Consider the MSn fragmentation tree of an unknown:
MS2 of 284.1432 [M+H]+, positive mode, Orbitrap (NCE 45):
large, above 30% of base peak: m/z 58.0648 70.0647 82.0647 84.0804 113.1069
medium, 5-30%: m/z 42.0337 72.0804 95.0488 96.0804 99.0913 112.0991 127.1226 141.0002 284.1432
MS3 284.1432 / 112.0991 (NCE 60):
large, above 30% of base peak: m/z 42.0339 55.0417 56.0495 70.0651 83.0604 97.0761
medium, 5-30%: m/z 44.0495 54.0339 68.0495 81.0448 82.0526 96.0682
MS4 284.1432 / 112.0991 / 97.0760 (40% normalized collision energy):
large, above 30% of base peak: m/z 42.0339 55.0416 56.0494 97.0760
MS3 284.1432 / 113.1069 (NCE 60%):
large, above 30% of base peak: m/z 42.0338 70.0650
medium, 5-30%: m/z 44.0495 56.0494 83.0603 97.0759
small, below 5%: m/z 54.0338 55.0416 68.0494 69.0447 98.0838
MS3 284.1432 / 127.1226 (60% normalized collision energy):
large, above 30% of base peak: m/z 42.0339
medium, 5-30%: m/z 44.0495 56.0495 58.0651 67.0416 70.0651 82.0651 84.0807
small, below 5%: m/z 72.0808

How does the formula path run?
C13H22N3O2S+, minus C7H10NO2S gives C6H12N2+, minus CH3 gives C5H9N2+
C13H22N3O2S+, minus C7H9NO2S gives C6H13N2+
C13H22N3O2S+, minus C6H7NO2S gives C7H15N2+
1. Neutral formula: C13H21N3O2S
2. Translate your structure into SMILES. CN1CCN(C)C(CNS(=O)(=O)c2ccccc2)C1
